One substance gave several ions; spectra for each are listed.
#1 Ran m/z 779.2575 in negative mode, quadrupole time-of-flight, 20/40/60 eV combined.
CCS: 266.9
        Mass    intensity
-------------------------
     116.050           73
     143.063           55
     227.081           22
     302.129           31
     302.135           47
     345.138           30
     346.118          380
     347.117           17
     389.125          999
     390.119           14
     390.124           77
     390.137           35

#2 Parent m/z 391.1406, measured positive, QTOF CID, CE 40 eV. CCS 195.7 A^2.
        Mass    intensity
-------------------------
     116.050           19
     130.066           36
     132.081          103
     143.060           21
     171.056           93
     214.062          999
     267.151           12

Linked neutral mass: 390.1324 from 779.2575 as [2M-H]-; 390.1333 from 391.1406 as [M+H]+
formula	C21H18N4O4
fragments	from the [2M-H]- precursor, 389.125 C21H17N4O4-, 346.118 C20H16N3O3-, 302.129 C19H16N3O-, 143.063 C9H7N2-, 116.050 C8H6N-
name	2-(5-carbamoyl-1-phenyl-1H-pyrazole-3-carbonyl)-1,2,3,4-tetrahydroisoquinoline-3-carboxylic acid
smiles	NC(=O)c1cc(C(=O)N2Cc3ccccc3CC2C(=O)O)nn1-c1ccccc1
